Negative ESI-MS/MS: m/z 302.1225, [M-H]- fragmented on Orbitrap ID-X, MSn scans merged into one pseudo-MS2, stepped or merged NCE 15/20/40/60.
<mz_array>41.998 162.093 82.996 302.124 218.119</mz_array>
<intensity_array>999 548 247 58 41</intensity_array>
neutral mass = 303.1293
candidate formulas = C11H20F3NO5 (+1.4 ppm), C17H21NO2S (+1.6 ppm), C12H16F3N5O (-3.0 ppm); 14 CHNOPSFCl formulas within 5 ppm
formula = C17H21NO2S
smiles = CCC(C(=O)NCCC(O)c1cccs1)c1ccccc1
